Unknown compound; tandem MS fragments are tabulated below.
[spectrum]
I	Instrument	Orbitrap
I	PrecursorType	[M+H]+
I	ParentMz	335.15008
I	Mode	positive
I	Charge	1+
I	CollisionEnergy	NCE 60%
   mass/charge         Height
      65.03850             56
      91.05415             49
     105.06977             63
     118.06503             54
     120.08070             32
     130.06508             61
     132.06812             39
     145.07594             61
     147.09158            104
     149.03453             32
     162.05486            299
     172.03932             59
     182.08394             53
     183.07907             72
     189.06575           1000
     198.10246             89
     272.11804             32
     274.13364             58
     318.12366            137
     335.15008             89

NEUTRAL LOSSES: H3N (ammonia) to 318.12366
FORMULA: C19H18N4O2
SMILES: N(c1ccc(C(=O)O)cc1)c1ccnc(Nc2cc(C)cc(C)c2)n1
